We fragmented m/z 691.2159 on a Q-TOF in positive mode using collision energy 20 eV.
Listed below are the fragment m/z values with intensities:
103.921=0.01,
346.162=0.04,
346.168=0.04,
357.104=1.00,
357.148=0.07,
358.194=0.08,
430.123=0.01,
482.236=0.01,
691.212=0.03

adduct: [2M+Na]+
formula: C20H18N2OS
